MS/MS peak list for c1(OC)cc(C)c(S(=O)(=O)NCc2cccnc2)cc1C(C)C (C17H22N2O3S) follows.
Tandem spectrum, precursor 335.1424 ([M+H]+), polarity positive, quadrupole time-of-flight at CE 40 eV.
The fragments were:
strong (>30%): 79.0428 [C5H5N+] 107.0614 [C6H7N2+]
medium (5-30%): 80.0503 [C5H6N+] 121.0655 [C8H9O+] 149.0968 [C10H13O+] 163.1121 [C11H15O+] 293.0963 [C14H17N2O3S+] 335.1431 [C17H23N2O3S+]
Ion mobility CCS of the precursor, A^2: 187.2
